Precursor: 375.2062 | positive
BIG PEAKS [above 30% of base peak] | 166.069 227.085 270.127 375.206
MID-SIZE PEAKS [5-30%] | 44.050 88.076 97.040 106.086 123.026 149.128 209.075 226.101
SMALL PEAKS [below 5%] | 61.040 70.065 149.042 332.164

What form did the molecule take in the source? [M+H]+. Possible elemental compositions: C16H30N4O4S (+0.4 ppm), C10H31N8O3PS (+3.2 ppm), C13H28F2N4O6 (+3.3 ppm), C11H25F3N8O3 (-3.3 ppm); 28 CHNOPSFCl formulas within 5 ppm. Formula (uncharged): C16H30N4O4S. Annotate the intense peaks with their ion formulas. 270.127 C12H20N3O2S+; 227.085 C10H15N2O2S+; 226.101 C10H16N3OS+; 166.069 C9H12NS+; 123.026 C7H7S+; 106.086 C4H12NO2+; 88.076 C4H10NO+; 44.050 C2H6N+. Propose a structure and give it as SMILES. NCCOCCOCCNC(=O)CCCCC1SCC2NC(=O)NC21. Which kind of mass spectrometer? Orbitrap ID-X. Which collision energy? stepped or merged NCE 20/45/60.
